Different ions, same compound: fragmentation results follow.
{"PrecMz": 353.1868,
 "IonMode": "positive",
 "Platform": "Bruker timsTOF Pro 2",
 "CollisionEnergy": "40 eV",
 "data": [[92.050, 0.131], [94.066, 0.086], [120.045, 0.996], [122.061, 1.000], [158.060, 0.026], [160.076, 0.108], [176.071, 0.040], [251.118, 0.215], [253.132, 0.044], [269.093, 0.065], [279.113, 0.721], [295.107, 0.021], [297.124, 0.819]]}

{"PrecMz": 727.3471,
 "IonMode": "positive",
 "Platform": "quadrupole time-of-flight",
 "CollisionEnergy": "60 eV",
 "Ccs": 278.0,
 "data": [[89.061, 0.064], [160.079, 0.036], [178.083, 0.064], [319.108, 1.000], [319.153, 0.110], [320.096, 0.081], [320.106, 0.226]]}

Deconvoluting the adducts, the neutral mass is 352.1795 from 353.1868 as [M+H]+; 352.1789 from 727.3471 as [2M+Na]+.
{"formula": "C21H24N2O3", "fragments": "from the [M+H]+ precursor, 297.124 C17H17N2O3+, 279.113 C17H15N2O2+, 251.118 C16H15N2O+, 122.061 C7H8NO+, 120.045 C7H6NO+", "smiles": "Cc1ccc(C(=O)N2CCCc3cc(C(=O)OC(C)(C)C)ccc32)cn1"}
